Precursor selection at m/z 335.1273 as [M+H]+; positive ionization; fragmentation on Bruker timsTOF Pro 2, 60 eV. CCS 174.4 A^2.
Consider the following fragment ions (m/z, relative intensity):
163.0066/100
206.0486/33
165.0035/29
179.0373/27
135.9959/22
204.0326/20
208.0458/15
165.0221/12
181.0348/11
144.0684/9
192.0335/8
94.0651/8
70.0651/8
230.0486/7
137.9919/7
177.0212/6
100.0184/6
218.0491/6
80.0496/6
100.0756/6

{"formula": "C16H19ClN4O2", "groups": "alcohol; tertiary amine; aniline nitrogen; benzene ring; piperazine; morpholine; aryl chloride", "smiles": "OCC12COCCN1CCN(c1cnc3cc(Cl)ccc3n1)C2"}
